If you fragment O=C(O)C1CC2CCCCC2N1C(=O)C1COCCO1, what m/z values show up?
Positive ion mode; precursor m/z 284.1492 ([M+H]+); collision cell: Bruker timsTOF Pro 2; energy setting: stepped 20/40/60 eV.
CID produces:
> 30 % at m/z 87.0446 [C4H7O2+], 124.1129 [C8H14N+], 170.1182 [C9H16NO2+], 238.1444 [C13H20NO3+], 284.1497 [C14H22NO5+].
5–30 % at m/z 74.0240 [C2H4NO2+], 79.0548 [C6H7+], 81.0703 [C6H9+], 107.0863 [C8H11+], 132.0664 [C5H10NO3+], 135.0815 [C9H11O+], 210.1501 [C12H20NO2+], 256.1531.
≤ 5 % at m/z 77.0389 [C6H5+], 91.0547 [C7H7+], 158.0819 [C7H12NO3+].
CCS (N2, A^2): 160.2
